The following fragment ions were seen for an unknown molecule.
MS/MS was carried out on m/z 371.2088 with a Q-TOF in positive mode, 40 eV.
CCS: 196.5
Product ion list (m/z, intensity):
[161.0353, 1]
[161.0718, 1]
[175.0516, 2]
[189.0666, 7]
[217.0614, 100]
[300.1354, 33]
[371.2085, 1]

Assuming [M+H]+, what neutral mass results? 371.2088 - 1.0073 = 370.2015 Da.
Mass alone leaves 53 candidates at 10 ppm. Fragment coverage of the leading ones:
C17H27FN4O4 -0.3 ppm, 100%
C13H26N10OS +0.9 ppm, 100%
C20H26N4O3 +2.8 ppm, 100%
Tie-break: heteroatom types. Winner C20H26N4O3 (+2.8 ppm, RDBE 10); runner-up C17H27FN4O4 needs more element kinds.
Peak-by-peak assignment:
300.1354 C16H18N3O3+, loss of pyrrolidine (C4H9N)
217.0614 C11H9N2O3+, loss of C9H18N2
189.0666 C10H9N2O2+, loss of C10H18N2O
Final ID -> O=c1[nH]c2cc(C(=O)N3CCCC(N4CCCC4)C3)ccc2c(=O)n1CC | C20H26N4O3
